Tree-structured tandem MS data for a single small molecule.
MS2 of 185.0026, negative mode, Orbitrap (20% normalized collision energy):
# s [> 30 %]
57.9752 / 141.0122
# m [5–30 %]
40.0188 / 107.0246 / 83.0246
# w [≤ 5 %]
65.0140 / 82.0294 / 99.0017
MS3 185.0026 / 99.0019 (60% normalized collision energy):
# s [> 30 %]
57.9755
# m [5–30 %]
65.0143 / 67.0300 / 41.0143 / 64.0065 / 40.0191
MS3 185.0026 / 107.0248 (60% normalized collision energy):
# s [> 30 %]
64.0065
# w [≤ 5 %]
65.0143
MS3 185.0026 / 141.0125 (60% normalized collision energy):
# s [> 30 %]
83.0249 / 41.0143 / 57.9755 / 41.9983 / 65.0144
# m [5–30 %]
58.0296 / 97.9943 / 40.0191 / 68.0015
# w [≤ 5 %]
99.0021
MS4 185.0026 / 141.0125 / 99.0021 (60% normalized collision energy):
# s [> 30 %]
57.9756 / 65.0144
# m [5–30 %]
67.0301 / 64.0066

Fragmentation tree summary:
C6H5N2O3S-, minus C3H2O3 gives C3H3N2S-
C6H5N2O3S-, minus CO2 gives C5H5N2OS-, minus C2H2O gives C3H3N2S-
The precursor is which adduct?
[M-H]-
MolecularFormula:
C6H6N2O3S
Identify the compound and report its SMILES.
CC(=O)Nc1nc(C(=O)O)cs1
